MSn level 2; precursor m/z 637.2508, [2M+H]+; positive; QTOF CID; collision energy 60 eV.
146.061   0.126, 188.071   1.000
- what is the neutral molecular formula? C16H18N2O5
- Inferred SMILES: CC(=O)N1CCc2cc(C(=O)N3CCOCC3C(=O)O)ccc21
- Assigned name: 4-(1-acetyl-2,3-dihydro-1H-indole-5-carbonyl)morpholine-3-carboxylic acid
